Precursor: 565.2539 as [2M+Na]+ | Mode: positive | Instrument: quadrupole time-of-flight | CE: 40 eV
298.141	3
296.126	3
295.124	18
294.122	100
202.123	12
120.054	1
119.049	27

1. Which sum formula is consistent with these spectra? C15H17N3O2
2. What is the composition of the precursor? C30H34N6NaO4+
3. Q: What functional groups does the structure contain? amide, benzene ring, piperidine
4. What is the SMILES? C1CCC(c2ncon2)N(C(=O)c2ccc(C)cc2)C1
